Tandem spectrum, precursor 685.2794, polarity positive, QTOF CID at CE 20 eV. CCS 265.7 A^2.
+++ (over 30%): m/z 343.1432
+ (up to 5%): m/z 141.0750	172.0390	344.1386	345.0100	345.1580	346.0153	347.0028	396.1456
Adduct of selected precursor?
[2M+H]+
Proposed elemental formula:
C22H18N2O2
Structure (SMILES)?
CN(Cc1cccc2ccccc12)C(=O)c1ccc(-c2cnco2)cc1
